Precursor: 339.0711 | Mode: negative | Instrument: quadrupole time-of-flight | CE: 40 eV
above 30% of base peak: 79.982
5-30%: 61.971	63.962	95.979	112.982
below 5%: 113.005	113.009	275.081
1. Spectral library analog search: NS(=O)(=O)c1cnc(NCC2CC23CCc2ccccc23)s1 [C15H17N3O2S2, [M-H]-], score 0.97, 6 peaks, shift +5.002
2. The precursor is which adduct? [M-H]-
3. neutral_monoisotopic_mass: 340.0776
4. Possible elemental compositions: C12H16N6O2S2 (+2.2 ppm), C10H21N4O3PS2 (-2.6 ppm), C11H13ClN8O3 (-4.5 ppm), C20H9FN4O (+6.9 ppm), C12H8F4N8 (-7.1 ppm); 103 CHNOPSFCl formulas within 10 ppm
5. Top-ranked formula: C12H16N6O2S2
6. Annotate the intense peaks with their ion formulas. 95.979 C3N2S-, 79.982 H2NO2S-, 63.962 O2S-, 61.971 NOS-
7. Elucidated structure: NS(=O)(=O)c1cnc(NC2CCN(c3ncccn3)CC2)s1
